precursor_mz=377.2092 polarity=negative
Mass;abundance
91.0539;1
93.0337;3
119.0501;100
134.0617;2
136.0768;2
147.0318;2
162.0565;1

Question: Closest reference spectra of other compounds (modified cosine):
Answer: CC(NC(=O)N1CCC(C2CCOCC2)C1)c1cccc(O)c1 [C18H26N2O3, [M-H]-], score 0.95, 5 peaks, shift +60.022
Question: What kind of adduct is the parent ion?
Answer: [M+HCOO]-
Question: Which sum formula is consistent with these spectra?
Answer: C19H28N2O3
Question: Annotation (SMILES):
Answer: CC(NC(=O)N1CC2(CCOCC2)C1C(C)C)c1cccc(O)c1
Question: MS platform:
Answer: Bruker timsTOF Pro 2
Question: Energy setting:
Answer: 60 eV
Question: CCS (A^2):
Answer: 203.0
